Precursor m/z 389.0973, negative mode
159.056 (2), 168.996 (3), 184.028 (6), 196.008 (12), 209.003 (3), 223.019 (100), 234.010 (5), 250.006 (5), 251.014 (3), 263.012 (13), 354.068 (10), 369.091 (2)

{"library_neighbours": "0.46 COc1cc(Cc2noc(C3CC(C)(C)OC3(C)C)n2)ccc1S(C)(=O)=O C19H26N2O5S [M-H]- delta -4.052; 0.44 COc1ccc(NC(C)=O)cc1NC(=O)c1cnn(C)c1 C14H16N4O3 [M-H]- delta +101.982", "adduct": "[M-H]-", "formula": "C19H19FN2O4S", "smiles": "COc1cc(Cc2noc(C(F)Cc3ccccc3)n2)ccc1S(C)(=O)=O", "instrument": "Bruker timsTOF Pro 2", "collision_energy": "40 eV", "ccs": "190.7"}
